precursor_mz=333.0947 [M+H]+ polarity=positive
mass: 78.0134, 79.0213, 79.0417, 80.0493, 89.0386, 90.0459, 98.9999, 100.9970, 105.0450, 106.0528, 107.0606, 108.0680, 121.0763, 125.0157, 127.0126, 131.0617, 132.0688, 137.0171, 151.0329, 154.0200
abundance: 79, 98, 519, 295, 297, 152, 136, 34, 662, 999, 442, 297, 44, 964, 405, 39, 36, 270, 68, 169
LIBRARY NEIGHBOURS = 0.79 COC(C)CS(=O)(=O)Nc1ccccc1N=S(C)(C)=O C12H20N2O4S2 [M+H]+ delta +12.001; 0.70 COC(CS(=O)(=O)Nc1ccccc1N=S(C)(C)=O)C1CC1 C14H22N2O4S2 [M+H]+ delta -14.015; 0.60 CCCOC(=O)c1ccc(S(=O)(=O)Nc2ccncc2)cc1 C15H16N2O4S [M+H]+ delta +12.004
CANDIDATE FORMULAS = C13H18ClFN4OS (+0.1 ppm), C13H20N2O4S2 (+2.9 ppm), C13H20F4OS2 (-5.3 ppm), C15H21ClO4S (+7.6 ppm); 86 CHNOPSFCl formulas within 10 ppm
FORMULA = C13H20N2O4S2
FRAGMENTS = 137.0171 C6H5N2S+, 79.0213 C2H7OS+, 78.0134 C2H6OS+
GROUPS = aniline nitrogen, sulfonamide, benzene ring
SMILES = CS(C)(=O)=Nc1ccccc1NS(=O)(=O)CC1CCCO1
INSTRUMENT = Bruker timsTOF Pro 2
COLLISION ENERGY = 60 eV
CCS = 169.0
